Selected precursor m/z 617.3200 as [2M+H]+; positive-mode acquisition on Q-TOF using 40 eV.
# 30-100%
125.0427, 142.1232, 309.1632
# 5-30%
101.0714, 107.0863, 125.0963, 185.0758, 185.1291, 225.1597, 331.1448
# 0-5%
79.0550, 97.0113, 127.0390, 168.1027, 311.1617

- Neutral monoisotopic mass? 308.1558
- What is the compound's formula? C16H24N2O2S
- Major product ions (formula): 309.1632 C16H25N2O2S+, 225.1597 C12H21N2O2+, 185.1291 C9H17N2O2+, 185.0758 C8H13N2OS+, 142.1232 C8H16NO+, 125.0963 C8H13O+, 125.0427 C7H9S+, 107.0863 C8H11+
- Does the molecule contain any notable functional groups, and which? urea, thiophene
- Write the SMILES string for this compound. CCC(NC(=O)NC1CCCC2OCCC12)c1cccs1
